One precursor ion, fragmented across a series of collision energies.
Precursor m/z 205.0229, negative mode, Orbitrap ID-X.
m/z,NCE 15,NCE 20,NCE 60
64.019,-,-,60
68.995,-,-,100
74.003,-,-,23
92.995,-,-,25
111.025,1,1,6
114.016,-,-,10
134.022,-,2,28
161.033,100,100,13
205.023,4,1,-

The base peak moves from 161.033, C6H4F3N2-, at the lowest energy to 68.995, CF3-, at the highest.
- What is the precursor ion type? [M-H]-
- What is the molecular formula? C7H5F3N2O2
- Structure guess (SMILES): Nc1nccc(C(F)(F)F)c1C(=O)O
- What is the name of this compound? 2-AMINO-4-(TRIFLUOROMETHYL)NICOTINIC ACID
